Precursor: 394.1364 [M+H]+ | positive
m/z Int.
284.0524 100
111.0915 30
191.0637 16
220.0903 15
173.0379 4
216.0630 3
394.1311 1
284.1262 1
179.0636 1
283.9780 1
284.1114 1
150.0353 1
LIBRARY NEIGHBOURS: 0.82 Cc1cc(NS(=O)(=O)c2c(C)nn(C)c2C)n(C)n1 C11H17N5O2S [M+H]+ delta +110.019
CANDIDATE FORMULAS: C17H23N5O2S2 (-0.5 ppm), C22H17F2N3O2 (+0.6 ppm), C25H16FN3O (+3.5 ppm), C21H22ClF2NO2 (-4.0 ppm), C10H21F2N5O9 (-4.1 ppm); 71 CHNOPSFCl formulas within 5 ppm
FORMULA: C17H23N5O2S2
FRAGMENTS: 284.0524 C11H14N3O2S2+, 191.0637 C10H11N2S+, 111.0915 C6H11N2+
GROUPS: sulfonamide, thiophene, pyrazole
SMILES: Cc1nn(CCNS(=O)(=O)c2c(C)nn(C)c2C)c(C)c1-c1ccsc1
INSTRUMENT: Orbitrap ID-X
COLLISION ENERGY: 30% (normalized)
